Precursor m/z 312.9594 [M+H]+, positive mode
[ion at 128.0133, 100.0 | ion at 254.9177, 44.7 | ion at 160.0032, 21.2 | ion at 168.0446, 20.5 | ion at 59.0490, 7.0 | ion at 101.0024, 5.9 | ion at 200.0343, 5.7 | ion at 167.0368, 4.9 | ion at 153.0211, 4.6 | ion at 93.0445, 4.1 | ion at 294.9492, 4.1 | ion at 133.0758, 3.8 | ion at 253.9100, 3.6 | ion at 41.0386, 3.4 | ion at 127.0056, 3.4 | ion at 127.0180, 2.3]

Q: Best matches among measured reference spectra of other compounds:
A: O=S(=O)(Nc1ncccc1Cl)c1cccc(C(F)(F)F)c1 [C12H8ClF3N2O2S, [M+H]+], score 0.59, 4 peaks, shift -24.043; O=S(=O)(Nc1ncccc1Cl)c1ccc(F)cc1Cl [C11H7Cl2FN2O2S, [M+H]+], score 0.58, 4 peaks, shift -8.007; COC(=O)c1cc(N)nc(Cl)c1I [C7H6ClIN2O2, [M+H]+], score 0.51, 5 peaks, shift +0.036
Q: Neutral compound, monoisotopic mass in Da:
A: 311.9526
Q: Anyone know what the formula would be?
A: C8H10ClIN2O
Q: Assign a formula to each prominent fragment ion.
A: 294.9492 C8H9ClIN2+; 254.9177 C5H5ClIN2+; 168.0446 C8H9ClN2+; 167.0368 C8H8ClN2+; 153.0211 C7H6ClN2+; 133.0758 C8H9N2+; 93.0445 C5H5N2+; 59.0490 C3H7O+
Q: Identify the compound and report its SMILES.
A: CC(CO)Nc1cc(I)c(Cl)cn1
Q: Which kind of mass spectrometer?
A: Orbitrap ID-X
Q: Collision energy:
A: 60% (normalized)
